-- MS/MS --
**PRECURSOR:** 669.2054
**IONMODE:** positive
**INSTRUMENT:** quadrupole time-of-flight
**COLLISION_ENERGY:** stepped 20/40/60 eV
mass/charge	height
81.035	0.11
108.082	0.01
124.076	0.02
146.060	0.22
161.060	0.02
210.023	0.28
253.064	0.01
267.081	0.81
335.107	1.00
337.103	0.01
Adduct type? [2M+H]+
Monoisotopic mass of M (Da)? 334.0987
Which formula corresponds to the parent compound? C16H18N2O4S
For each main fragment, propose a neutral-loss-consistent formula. 210.023 C9H8NO3S+; 146.060 C9H8NO+; 81.035 C5H5O+
Candidate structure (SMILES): o1ccc(CN(CC)S(=O)(=O)c2ccc3c(c2)C(=O)NCC3)c1
